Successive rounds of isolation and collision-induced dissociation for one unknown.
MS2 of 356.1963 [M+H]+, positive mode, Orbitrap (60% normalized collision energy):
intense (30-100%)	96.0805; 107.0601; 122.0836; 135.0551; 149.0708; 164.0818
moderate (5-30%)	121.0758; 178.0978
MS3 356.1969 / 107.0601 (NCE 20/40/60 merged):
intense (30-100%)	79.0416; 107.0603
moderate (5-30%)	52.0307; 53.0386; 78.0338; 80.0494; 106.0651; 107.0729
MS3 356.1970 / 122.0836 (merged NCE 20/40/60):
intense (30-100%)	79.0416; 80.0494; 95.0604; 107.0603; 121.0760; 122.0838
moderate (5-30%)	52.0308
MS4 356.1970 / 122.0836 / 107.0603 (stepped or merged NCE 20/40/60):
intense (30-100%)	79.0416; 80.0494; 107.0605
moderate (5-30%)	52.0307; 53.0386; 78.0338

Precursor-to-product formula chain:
C20H26N3O3+, minus C14H19NO3 gives C6H7N2+
C20H26N3O3+, minus C13H16NO3 gives C7H10N2+, minus CH3 gives C6H7N2+
1. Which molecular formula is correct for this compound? C20H25N3O3
2. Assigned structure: c12ccccc1CCOC2(CNC(=O)c1cnccc1N(C)C)COC
